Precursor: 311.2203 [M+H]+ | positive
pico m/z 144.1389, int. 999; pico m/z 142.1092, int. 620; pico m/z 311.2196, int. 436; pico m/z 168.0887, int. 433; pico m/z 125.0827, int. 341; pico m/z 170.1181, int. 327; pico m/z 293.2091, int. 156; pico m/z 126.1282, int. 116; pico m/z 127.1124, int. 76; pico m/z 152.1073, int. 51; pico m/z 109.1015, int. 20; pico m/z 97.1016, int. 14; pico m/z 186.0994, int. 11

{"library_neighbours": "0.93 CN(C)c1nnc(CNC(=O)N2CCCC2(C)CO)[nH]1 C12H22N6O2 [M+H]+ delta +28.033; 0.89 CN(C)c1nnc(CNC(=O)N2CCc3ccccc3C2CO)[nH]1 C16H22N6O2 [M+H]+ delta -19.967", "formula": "C14H26N6O2", "fragments": "293.2091 C14H25N6O+, 170.1181 C9H16NO2+, 168.0887 C6H10N5O+, 144.1389 C8H18NO+, 142.1092 C5H12N5+, 127.1124 C8H15O+, 126.1282 C8H16N+, 125.0827 C5H9N4+", "groups": "alcohol; urea; pyrrolidine", "smiles": "CCCC1(CO)CCCN1C(=O)NCc1nnc(N(C)C)[nH]1", "instrument": "Bruker timsTOF Pro 2", "collision_energy": "20 eV", "ccs": "176.7"}
